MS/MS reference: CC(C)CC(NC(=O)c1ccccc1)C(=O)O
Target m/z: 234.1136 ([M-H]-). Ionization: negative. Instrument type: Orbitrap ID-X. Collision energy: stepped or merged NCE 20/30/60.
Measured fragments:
# +, ≤ 5 %
120.0448, 66.0343
# ++, 5–30 %
82.0655
# +++, > 30 %
190.1225, 234.1119
